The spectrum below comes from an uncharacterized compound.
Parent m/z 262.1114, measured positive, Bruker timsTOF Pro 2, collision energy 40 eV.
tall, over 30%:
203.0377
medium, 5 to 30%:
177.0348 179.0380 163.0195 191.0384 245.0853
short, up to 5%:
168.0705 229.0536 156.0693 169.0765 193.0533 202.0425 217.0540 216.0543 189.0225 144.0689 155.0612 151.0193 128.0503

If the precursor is [M+H]+, then M = 262.1114 - 1.0073 = 261.1041 Da.
10 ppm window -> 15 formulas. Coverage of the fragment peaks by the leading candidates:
C11H19NO4S +2.5 ppm, 74%
C14H16ClN3 +3.2 ppm, 97%
C12H12FN5O +5.9 ppm, 88%
C12H20FNS2 +7.7 ppm, 50%
Given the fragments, C14H16ClN3 is the most plausible formula (+3.2 ppm; RDBE 8).
Main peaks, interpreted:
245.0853 C14H14ClN2+, loss of ammonia (H3N)
203.0377 C11H8ClN2+, loss of C3H9N
191.0384 C10H8ClN2+, loss of C4H9N
179.0380 C9H8ClN2+, loss of C5H9N
163.0195 C9H6ClN+, loss of C5H11N2
Fragment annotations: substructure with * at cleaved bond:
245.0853 *C(CNc1ccnc2cc(Cl)ccc12)C1CC1
203.0377 *C(*)CNc1ccnc2cc(Cl)ccc12
191.0384 *CNc1ccnc2cc(Cl)ccc12
179.0380 *Nc1ccnc2cc(Cl)ccc12
Structure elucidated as NC(CNc1ccnc2cc(Cl)ccc12)C1CC1; its formula is C14H16ClN3.
